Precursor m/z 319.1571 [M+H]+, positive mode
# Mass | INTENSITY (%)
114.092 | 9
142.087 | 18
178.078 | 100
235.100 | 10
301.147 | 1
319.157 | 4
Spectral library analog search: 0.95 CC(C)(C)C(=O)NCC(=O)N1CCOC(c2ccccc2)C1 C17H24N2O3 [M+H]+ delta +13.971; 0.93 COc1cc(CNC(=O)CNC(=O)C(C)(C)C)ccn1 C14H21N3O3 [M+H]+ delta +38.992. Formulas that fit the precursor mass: C9H19FN10S (-0.2 ppm), C16H19FN4O2 (+1.9 ppm), C16H22N4OS (-5.1 ppm), C9H16F2N10O (+6.8 ppm); 37 CHNOPSFCl formulas within 10 ppm. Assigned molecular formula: C16H19FN4O2. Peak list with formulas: 235.100 C11H12FN4O+, 178.078 C9H9FN3+, 142.087 C7H12NO2+, 114.092 C6H12NO+. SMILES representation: CC(C)(C)C(=O)NCC(=O)Nc1cnn(-c2ccccc2F)c1. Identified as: N-({[1-(2-fluorophenyl)-1H-pyrazol-4-yl]carbamoyl}methyl)-2,2-dimethylpropanamide. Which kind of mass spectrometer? Bruker timsTOF Pro 2. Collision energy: 20 eV. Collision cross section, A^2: 182.2.
